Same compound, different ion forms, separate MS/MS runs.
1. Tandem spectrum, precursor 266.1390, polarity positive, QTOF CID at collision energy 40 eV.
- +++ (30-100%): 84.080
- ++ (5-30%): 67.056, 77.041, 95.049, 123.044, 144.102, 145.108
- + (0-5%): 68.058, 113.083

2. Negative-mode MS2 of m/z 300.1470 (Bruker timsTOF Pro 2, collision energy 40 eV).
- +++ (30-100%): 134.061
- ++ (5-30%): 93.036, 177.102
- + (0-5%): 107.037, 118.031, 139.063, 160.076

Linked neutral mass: 301.1529 from 266.1390 as [M+H-2H2O]+, 301.1543 from 300.1470 as [M-H]-
Composition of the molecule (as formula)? C15H19N5O2
Annotate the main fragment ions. from the [M-H]- precursor, 177.102 C10H13N2O-; 139.063 C5H7N4O-; 134.061 C8H8NO-; 107.037 C4H3N4-; 93.036 C6H5O-
Which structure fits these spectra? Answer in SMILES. c1cccc(N2CCN(C(=O)C(C)n3cncn3)CC2)c1O
